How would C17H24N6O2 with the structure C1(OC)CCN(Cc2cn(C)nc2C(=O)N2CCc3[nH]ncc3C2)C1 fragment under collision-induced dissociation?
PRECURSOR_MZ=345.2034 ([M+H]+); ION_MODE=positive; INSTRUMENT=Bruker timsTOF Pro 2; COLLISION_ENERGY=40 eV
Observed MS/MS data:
123.0562:100[C6H7N2O+] 244.1195:18[C12H14N5O+] 201.0777:16[C10H9N4O+] 215.0933:11[C11H11N4O+] 109.0406:3[C5H5N2O+] 109.0768:2[C6H9N2+]
CCS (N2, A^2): 187.2
